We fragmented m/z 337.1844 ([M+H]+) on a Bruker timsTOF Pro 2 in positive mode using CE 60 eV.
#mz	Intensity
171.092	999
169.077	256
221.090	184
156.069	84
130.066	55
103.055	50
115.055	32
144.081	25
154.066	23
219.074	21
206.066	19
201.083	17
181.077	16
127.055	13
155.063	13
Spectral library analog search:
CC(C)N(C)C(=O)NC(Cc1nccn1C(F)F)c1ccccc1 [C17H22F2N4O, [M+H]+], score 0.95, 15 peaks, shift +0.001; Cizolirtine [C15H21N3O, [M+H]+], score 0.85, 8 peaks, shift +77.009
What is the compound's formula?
C17H22F2N4O
Annotate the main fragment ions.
221.090 C12H11F2N2+
Give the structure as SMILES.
CCN(CC)C(=O)NC(Cc1nccn1C(F)F)c1ccccc1
